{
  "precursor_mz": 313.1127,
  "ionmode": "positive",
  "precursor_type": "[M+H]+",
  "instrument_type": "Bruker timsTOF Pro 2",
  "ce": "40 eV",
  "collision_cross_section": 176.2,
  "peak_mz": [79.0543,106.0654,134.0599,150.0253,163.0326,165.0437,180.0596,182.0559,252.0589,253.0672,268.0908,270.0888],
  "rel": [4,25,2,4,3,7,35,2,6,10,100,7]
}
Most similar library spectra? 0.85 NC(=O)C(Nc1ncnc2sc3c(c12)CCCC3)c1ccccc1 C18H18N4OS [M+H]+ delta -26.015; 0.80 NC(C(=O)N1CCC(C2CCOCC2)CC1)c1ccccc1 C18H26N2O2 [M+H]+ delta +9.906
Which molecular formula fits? C16H16N4OS
Annotate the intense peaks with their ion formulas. 268.0908 C15H14N3S+; 252.0589 C14H10N3S+; 180.0596 C8H10N3S+; 106.0654 C7H8N+; 79.0543 C6H7+
Structure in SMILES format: CCc1cc2c(NC(C(N)=O)c3ccccc3)ncnc2s1
